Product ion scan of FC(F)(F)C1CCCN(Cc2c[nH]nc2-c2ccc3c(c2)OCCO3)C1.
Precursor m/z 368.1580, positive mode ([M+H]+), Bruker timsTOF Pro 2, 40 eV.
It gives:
215.082, 999; 188.071, 121; 159.056, 76; 198.056, 33; 187.051, 31
